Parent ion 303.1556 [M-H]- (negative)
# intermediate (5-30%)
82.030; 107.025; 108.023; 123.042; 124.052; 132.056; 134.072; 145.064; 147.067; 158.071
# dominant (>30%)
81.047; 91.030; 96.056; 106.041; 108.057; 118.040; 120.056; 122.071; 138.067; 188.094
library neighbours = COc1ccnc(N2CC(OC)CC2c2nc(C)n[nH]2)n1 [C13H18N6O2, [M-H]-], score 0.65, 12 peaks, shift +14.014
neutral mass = 304.1648
candidate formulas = C14H20N6O2 (-6.2 ppm), C9H20N8O4 (+7.0 ppm), C15H26FO3P (+8.3 ppm); 23 CHNOPSFCl formulas within 10 ppm
formula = C14H20N6O2
fragments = 108.057 C5H6N3-, 106.041 C5H4N3-, 81.047 C4H5N2-
smiles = COc1cc(C)nc(N2CC(OC)CC2c2nc(C)n[nH]2)n1
instrument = Bruker timsTOF Pro 2
collision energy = 60 eV
ccs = 175.8
